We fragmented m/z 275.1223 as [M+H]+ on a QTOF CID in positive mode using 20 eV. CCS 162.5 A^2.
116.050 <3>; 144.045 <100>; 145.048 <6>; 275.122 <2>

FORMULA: C15H18N2OS
FRAGMENTS: 144.045 C9H6NO+
SMILES: CC1SCCN(C(=O)c2cccc3cc[nH]c23)C1C
